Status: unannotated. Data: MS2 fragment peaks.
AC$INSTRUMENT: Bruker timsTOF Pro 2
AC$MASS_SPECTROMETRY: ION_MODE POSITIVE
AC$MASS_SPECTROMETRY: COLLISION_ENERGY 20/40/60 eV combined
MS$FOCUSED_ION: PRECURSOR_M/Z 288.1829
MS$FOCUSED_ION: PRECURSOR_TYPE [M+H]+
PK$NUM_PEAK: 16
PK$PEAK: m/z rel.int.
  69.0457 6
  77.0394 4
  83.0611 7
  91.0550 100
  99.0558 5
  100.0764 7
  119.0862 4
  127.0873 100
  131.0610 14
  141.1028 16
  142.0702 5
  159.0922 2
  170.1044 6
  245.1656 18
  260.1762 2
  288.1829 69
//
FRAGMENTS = 170.1044 C6H12N5O+; 119.0862 C9H11+; 100.0764 C5H10NO+; 91.0550 C7H7+; 77.0394 C6H5+
FORMULA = C15H21N5O
RDBE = 8
GROUPS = aniline nitrogen; benzene ring
SMILES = c1ccc(CCCn2nnnc2N2CCCOCC2)cc1
